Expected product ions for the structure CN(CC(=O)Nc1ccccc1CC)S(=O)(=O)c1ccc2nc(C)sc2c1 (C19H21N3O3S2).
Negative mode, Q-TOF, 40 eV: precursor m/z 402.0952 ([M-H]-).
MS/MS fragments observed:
below 5%: 164.0168	191.1188 [C11H15N2O-]	267.0965 | 5-30%: 177.0494 | above 30% of base peak: 148.0225 [C8H6NS-]	211.9847 [C8H6NO2S2-]	241.0111 [C9H9N2O2S2-]
